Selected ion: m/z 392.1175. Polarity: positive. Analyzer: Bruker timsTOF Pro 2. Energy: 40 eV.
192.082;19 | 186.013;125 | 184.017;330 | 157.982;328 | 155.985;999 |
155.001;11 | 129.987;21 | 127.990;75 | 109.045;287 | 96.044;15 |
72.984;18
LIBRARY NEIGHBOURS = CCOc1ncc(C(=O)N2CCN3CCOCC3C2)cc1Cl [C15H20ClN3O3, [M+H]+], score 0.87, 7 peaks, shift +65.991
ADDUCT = [M+H]+
CANDIDATE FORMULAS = C19H19ClFN3O3 (+0.8 ppm), C10H24ClFN7O2PS (-5.1 ppm), C13H18FN5O8 (-9.5 ppm); 140 CHNOPSFCl formulas within 10 ppm
FORMULA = C19H19ClFN3O3
PRECURSOR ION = C19H20ClFN3O3+
DIAGNOSTIC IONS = 109.045 = fluorobenzyl
SMILES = N(C(=O)c1cnc(OCC)c(Cl)c1)C1CCN(Cc2ccc(F)cc2)C1=O
NAME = 5-chloro-6-ethoxy-N-{1-[(4-fluorophenyl)methyl]-2-oxopyrrolidin-3-yl}pyridine-3-carboxamide
